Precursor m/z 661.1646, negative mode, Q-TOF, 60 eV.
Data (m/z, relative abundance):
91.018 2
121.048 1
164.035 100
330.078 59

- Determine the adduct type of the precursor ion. [2M-H]-
- Exact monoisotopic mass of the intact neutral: 331.0856
- Which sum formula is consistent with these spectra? C17H14FNO5
- Which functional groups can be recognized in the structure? carboxylic acid; amide; benzene ring; aryl fluoride
- Enter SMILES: O=C(O)CC(NC(=O)c1cccc2c1OCO2)c1ccc(F)cc1
